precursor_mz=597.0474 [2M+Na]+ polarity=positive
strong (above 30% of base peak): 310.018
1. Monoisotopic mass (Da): 287.0286
2. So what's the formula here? C11H13NO4S2
3. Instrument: Bruker timsTOF Pro 2
4. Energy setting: 20/40/60 eV combined
5. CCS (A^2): 217.0
